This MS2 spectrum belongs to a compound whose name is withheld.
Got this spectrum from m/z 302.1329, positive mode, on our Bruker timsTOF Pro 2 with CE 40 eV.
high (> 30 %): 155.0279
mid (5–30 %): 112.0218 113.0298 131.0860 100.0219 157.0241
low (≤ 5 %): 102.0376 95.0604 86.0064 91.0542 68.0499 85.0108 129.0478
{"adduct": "[M+H]+", "formula": "C16H19N3OS", "groups": "urea, benzene ring, thiazole", "smiles": "Cc1ncsc1CNC(=O)NC1CCc2ccccc2C1"}
